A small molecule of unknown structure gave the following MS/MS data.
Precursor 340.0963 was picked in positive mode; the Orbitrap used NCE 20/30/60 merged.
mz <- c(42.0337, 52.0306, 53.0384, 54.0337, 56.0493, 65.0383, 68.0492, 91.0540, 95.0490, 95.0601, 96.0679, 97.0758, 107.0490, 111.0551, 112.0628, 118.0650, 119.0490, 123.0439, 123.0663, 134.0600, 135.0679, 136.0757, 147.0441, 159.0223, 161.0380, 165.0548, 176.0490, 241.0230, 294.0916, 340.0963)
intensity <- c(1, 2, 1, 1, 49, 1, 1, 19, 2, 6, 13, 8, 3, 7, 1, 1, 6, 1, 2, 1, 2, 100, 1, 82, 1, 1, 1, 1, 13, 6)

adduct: [M+H]+
formula: C14H17N3O5S
groups: carboxylic acid; phenol; sulfonamide; benzene ring; pyrazole
smiles: OC(=O)C(Cc1ccc(O)cc1)NS(=O)(=O)c1cnn(C)c1C
